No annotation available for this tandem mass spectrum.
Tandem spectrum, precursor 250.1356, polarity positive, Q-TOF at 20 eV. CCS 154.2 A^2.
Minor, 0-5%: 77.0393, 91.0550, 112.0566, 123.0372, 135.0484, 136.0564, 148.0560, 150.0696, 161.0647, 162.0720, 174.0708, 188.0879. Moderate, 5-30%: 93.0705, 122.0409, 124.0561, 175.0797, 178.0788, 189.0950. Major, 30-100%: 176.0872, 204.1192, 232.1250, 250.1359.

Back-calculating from [M+H]+, 250.1356 - 1.0073 yields a neutral mass of 249.1283 Da.
Mass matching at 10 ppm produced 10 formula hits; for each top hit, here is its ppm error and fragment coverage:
C10H17F2N3O2 -2.2 ppm, 58%
C13H16FN3O +2.3 ppm, 98%
C6H13F2N9 +8.5 ppm, 49%
C8H19N5O2S +9.5 ppm, 64%
C13H16FN3O accounts for the largest share of fragment intensity and is selected (+2.3 ppm, RDBE 7).
Annotated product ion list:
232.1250 C13H15FN3+, loss of water (H2O)
178.0788 C9H9FN3+, loss of C4H8O
ID: CCC(C)(O)Cc1cn(-c2ccccc2F)nn1  FORMULA: C13H16FN3O
